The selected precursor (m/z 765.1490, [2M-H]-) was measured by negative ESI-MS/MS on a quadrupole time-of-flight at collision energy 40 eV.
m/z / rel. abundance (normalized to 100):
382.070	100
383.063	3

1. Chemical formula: C16H18FN3O3S2
2. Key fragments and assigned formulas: 382.070 C16H17FN3O3S2-
3. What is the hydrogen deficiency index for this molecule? 9
